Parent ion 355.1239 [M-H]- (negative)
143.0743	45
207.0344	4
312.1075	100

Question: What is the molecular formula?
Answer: C18H20N4O2S
Question: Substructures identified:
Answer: sulfone; benzene ring
Question: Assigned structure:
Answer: Cc1ccc(CS(=O)(=O)Cc2nnnn2-c2c(C)cccc2C)cc1
Question: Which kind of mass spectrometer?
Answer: Bruker timsTOF Pro 2
Question: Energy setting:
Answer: 20/40/60 eV combined
Question: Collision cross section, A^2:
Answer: 183.2
